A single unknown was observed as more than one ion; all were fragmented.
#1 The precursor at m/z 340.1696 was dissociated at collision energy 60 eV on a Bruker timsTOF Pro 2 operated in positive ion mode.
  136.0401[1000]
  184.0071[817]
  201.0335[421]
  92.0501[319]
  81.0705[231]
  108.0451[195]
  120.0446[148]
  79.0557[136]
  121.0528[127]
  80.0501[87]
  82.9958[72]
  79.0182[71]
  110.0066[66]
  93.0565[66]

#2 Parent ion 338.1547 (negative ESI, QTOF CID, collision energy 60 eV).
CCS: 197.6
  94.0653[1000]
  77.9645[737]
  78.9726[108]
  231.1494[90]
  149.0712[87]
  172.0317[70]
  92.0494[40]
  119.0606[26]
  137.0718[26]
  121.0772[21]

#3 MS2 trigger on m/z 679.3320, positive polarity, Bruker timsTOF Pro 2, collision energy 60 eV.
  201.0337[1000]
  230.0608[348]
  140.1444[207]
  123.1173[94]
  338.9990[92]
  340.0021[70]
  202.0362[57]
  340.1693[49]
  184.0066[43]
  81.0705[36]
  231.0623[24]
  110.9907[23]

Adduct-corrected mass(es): 339.1623 from 340.1696 as [M+H]+; 339.1620 from 338.1547 as [M-H]-; 339.1624 from 679.3320 as [2M+H]+.
FORMULA: C16H25N3O3S
FRAGMENTS: from the [M+H]+ precursor, 184.0071 C7H6NO3S+, 120.0446 C7H6NO+, 108.0451 C6H6NO+, 92.0501 C6H6N+, 81.0705 C6H9+
NAME: 2,4-dimethyl-5-[1-(propan-2-yl)-2-azaspiro[3.3]heptane-2-carbonyl]-1H-pyrrole-3-sulfonamide
SMILES: Cc1[nH]c(C(=O)N2CC3(CCC3)C2C(C)C)c(C)c1S(N)(=O)=O
